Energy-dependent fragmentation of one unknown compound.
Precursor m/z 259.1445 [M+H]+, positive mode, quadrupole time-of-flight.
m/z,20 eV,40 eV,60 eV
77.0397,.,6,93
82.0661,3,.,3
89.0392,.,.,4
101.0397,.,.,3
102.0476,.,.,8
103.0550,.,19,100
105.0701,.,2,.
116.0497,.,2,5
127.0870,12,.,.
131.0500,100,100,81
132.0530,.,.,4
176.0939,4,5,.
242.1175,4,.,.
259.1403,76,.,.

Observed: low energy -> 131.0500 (C9H7O+) base peak; high energy -> 103.0550 (C8H7+) base peak.
Fragments	131.0500 C9H7O+, 127.0870 C6H11N2O+, 103.0550 C8H7+, 77.0397 C6H5+
Formula	C15H18N2O2
Smiles	c1ccc2c(CN3CC(C)C(C(N)=O)C3)coc2c1
Name	(3S,4S)-1-[(1-benzofuran-3-yl)methyl]-4-methylpyrrolidine-3-carboxamide
